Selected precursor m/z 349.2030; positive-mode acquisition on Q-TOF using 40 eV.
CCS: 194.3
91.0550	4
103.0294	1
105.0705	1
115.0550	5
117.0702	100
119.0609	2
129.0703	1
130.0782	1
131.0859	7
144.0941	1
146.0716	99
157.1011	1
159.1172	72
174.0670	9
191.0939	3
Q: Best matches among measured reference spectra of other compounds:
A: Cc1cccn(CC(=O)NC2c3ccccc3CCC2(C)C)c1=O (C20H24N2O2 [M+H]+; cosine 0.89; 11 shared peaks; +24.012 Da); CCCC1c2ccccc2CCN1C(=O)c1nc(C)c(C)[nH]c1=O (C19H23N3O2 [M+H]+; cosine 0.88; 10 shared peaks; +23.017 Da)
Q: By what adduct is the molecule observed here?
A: [M+H]+
Q: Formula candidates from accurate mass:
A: C21H24N4O (+2.0 ppm), C17H29FO6 (+2.6 ppm), C12H27F3N4O4 (-7.8 ppm); 34 CHNOPSFCl formulas within 10 ppm
Q: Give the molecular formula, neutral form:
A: C21H24N4O
Q: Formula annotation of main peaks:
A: 159.1172 C12H15+, 146.0716 C8H8N3+, 117.0702 C9H9+
Q: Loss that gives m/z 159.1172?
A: C9H10N4O
Q: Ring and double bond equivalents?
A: 12
Q: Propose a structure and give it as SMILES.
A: CN(CC(=O)NC1CCC(C)(C)c2ccccc21)c1ccc(C#N)cn1
